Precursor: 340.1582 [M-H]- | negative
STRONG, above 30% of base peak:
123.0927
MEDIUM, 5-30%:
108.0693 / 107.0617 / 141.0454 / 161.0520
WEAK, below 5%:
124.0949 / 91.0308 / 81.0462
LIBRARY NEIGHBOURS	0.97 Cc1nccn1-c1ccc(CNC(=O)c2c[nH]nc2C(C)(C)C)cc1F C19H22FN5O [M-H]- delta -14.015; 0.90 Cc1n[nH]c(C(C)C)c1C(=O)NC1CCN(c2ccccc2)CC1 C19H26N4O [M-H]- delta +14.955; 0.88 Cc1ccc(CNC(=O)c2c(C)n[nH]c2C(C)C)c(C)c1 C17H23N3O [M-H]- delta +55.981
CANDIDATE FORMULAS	C18H20FN5O (+0.8 ppm), C17H24FNO5 (+4.8 ppm), C13H26F2N3O3P (-7.4 ppm); 37 CHNOPSFCl formulas within 10 ppm
FORMULA	C18H20FN5O
FRAGMENTS	141.0454 C9H5N2-, 123.0927 C7H11N2-, 107.0617 C6H7N2-
SMILES	Cc1n[nH]c(C(C)C)c1C(=O)NCc1ccc(-n2ccnc2)c(F)c1
INSTRUMENT	Bruker timsTOF Pro 2
COLLISION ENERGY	60 eV
CCS	192.2
